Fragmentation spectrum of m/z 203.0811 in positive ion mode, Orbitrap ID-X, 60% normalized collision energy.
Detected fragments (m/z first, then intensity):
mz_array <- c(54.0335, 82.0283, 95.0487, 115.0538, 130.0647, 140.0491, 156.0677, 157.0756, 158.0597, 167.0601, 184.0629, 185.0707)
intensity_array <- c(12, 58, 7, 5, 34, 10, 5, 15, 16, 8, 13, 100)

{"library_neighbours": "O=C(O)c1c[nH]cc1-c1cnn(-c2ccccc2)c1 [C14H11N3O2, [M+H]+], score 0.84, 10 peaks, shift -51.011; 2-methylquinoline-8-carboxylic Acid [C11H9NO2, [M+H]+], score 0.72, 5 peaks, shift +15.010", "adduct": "[M+H]+", "candidate_formulas": "C8H14ClF3 (+1.0 ppm), C11H10N2O2 (-2.0 ppm), C6H11ClN6 (+2.2 ppm), C6H10F4N2O (+4.4 ppm)", "formula": "C11H10N2O2", "rdbe": "8", "np_class": "Alkaloids; Anthranilic acid alkaloids; Quinazoline alkaloids", "smiles": "O=c1c2ccccc2nc2n1CCC2O", "name": "Vasicinone", "reported_from": "Justicia adhatoda, Peganum harmala, among others"}
